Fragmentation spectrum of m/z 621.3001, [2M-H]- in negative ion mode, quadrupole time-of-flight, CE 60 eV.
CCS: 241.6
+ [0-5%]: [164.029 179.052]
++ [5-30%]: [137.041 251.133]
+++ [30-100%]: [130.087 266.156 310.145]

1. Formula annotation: C16H22FNO4
2. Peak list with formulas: 266.156 C15H21FNO2-; 137.041 C8H6FO-; 130.087 C6H12NO2-
3. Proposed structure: COc1ccc(CCC(=O)NC(C)(C(=O)O)C(C)C)cc1F
